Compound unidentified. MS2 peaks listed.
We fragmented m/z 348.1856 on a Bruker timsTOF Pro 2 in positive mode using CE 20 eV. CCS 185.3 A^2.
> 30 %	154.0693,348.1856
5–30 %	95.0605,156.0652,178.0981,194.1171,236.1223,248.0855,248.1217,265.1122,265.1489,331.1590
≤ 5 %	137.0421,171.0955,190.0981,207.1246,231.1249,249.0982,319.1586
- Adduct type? [M+H]+
- exact_mass_neutral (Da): 347.1780
- The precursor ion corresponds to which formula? C17H26N5OS+
- Main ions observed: 331.1590 C17H23N4OS+, 236.1223 C12H18N3S+, 194.1171 C9H14N4O+, 178.0981 C9H12N3O+, 154.0693 C8H12NS+
- Which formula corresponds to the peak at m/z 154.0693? C8H12NS+
- Detected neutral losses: H3N (ammonia) to 331.1590
- Composition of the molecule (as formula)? C17H25N5OS
- What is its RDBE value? 8
- Substructure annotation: lactam, secondary amine, pyrazole, thiazole
- Can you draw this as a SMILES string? Cn1cc(C2NC(=O)CCC2NCc2cnc(C(C)(C)C)s2)cn1
